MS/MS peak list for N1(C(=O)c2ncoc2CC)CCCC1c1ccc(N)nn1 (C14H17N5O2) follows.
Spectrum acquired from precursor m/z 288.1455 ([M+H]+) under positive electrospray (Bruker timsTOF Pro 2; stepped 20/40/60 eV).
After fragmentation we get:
288.1462 53 "C14H18N5O2+"
148.0879 100 "C8H10N3+"
146.0721 9 "C8H8N3+"
133.0643 38
131.0612 9 "C8H7N2+"
124.0401 7 "C6H6NO2+"
121.0768 4 "C7H9N2+"
106.0530 3 "C6H6N2+"
104.0501 3 "C7H6N+"
77.0394 2
